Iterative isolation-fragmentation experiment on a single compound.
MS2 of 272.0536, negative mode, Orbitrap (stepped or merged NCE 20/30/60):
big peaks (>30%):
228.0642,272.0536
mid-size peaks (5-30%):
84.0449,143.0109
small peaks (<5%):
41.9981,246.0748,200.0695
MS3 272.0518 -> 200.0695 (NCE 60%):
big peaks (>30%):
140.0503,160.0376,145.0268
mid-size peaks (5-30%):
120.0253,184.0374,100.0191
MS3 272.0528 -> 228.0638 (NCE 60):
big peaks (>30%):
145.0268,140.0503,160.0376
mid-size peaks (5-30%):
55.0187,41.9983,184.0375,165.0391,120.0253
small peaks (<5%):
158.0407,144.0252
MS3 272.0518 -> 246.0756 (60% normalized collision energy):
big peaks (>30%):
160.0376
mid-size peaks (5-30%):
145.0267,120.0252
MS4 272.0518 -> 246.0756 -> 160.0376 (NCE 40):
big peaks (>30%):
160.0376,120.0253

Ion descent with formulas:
C12H9F3NO3- -(C2O3)-> C10H9F3N-
C12H9F3NO3- -(CO2)-> C11H9F3NO-
1. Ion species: [M-H]-
2. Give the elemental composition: C12H10F3NO3
3. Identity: 3-(2-oxopyrrolidin-1-yl)-5-(trifluoromethyl)benzoic acid
4. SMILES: O=C(O)c1cc(N2CCCC2=O)cc(C(F)(F)F)c1
